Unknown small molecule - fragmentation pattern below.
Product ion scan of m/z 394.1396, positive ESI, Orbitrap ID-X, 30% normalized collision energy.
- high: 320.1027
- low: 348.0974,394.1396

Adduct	[M+H]+
Neutral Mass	393.1325
Precursor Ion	C21H20N3O5+
Fragments	348.0974 C19H14N3O4+, 320.1027 C18H14N3O3+
Neutral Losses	C2H6O (ethanol) to 348.0974
Formula	C21H19N3O5
Rdbe	14
Groups	ester, lactam, benzene ring
Smiles	CCOC(=O)Cn1nc(-c2ccc3c(c2)N(C)C(=O)CO3)c2ccccc2c1=O
